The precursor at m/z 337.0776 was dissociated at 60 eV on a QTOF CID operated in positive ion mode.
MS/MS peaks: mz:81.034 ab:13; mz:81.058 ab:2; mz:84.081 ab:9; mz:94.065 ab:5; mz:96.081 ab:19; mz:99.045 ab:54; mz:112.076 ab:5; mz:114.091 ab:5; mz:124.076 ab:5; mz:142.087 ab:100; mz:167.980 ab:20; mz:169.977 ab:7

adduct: [M+H]+
precursor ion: C16H18ClN2O2S+
fragments: 142.087 C7H12NO2+, 124.076 C7H10NO+, 114.091 C6H12NO+, 112.076 C6H10NO+, 99.045 C5H7O2+, 96.081 C6H10N+, 84.081 C5H10N+, 81.034 C5H5O+
formula: C16H17ClN2O2S
smiles: c1(-c2cccc(Cl)c2)csc(CN2CCC(C(=O)O)CC2)n1
